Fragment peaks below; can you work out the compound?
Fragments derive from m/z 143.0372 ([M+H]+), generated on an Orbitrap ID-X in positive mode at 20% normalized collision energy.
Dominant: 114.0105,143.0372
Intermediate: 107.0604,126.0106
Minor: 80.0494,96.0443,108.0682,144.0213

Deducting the [M+H]+ adduct from the precursor gives 143.0372 - 1.0073 = 142.0299 Da.
Tolerance 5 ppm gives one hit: C6H7ClN2, mass error +1.0 ppm, RDBE 4.
Consistent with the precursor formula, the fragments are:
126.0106 C6H5ClN+, loss of ammonia (H3N)
114.0105 C5H5ClN+, loss of CH3N
108.0682 C6H8N2+, loss of a chlorine radical (Cl)
107.0604 C6H7N2+, loss of hydrogen chloride (ClH)
Substructures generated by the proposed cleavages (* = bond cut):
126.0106 *Cc1ccnc(Cl)c1
114.0105 *c1ccnc(Cl)c1
108.0682 *c1cc(CN)ccn1
107.0604 *c1cc(CN)ccn1
Conclusion: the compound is n1ccc(CN)cc1Cl, formula C6H7ClN2.
